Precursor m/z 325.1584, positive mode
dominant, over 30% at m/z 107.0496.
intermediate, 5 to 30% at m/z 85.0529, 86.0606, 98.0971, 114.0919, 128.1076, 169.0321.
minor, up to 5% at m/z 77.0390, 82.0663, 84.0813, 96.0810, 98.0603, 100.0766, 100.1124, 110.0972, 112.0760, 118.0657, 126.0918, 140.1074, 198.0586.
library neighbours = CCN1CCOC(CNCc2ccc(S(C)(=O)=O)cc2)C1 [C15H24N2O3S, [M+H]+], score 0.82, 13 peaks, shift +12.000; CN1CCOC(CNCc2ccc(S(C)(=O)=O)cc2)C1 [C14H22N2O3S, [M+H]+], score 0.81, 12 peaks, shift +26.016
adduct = [M+H]+
neutral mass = 324.1508
formula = C16H24N2O3S
smiles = CS(=O)(=O)c1ccc(CNCC2CN(C3CC3)CCO2)cc1
instrument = Bruker timsTOF Pro 2
collision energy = 40 eV
ccs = 168.7
